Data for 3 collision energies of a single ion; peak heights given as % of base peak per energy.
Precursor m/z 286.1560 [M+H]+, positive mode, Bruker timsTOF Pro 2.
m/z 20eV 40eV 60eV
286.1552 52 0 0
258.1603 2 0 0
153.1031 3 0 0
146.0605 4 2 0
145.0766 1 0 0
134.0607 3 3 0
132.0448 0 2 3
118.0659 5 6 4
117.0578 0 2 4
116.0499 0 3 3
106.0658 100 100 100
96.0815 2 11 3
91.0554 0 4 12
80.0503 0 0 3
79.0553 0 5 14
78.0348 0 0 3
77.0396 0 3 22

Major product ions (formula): 106.0658 C7H8N+, 96.0815 C6H10N+, 91.0554 C7H7+, 79.0553 C6H7+, 77.0396 C6H5+
What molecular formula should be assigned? C16H19N3O2
In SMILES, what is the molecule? CCC(C#N)(CC)C(=O)N1CC(=O)Nc2ccccc2C1
